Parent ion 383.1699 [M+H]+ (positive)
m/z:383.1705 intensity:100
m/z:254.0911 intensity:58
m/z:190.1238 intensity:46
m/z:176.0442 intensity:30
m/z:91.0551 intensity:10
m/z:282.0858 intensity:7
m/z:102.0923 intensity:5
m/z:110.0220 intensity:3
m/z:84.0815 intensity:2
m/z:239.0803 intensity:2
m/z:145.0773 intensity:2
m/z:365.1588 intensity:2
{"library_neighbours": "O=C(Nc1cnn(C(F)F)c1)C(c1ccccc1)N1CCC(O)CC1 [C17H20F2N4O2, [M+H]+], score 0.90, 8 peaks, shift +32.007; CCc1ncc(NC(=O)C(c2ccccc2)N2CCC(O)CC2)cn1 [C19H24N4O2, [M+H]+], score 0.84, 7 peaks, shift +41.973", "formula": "C18H21F3N4O2", "fragments": "282.0858 C13H11F3N3O+; 254.0911 C12H11F3N3+; 176.0442 C6H5F3N3+", "smiles": "C1CC(O)CCN1C(C(=O)Nc1cnn(CC(F)(F)F)c1)c1ccccc1", "instrument": "Bruker timsTOF Pro 2", "collision_energy": "20/40/60 eV combined", "ccs": "182.4"}
